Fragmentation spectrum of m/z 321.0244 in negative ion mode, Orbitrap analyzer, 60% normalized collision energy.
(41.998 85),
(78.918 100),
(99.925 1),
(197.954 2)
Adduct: [M-H]-
Neutral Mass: 322.0317
Formula: C14H15BrN2O2
Fragments: 41.998 CNO-
Diagnostic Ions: 41.998 = cyanate
Groups: amide; lactam; benzene ring; aryl bromide
Smiles: O=C(NC1CC(=O)N(C2CC2)C1)c1ccc(Br)cc1
Name: 4-bromo-N-(1-cyclopropyl-5-oxopyrrolidin-3-yl)benzamide
